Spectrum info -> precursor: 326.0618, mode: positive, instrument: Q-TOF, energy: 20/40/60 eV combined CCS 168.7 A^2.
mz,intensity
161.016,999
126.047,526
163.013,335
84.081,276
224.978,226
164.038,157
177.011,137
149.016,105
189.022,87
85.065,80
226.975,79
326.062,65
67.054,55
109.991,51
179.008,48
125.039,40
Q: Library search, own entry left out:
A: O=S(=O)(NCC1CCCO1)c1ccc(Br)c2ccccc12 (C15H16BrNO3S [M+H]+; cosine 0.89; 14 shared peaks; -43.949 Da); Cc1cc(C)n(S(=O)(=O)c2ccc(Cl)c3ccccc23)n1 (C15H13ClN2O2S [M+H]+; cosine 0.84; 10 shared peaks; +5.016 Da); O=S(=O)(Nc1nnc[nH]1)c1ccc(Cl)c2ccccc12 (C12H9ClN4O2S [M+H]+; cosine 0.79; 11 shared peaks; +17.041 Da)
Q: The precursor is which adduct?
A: [M+H]+
Q: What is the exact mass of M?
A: 325.0539
Q: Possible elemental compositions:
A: C8H16ClN7OS2 (-0.3 ppm), C11H17FNO5PS (-1.2 ppm), C15H16ClNO3S (+1.8 ppm), C18H12FNO2S (-8.5 ppm); 85 CHNOPSFCl formulas within 10 ppm
Q: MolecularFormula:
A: C15H16ClNO3S
Q: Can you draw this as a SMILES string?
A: O=S(=O)(NCC1CCCO1)c1ccc(Cl)c2ccccc12
Q: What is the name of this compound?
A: 4-chloro-N-[(oxolan-2-yl)methyl]naphthalene-1-sulfonamide
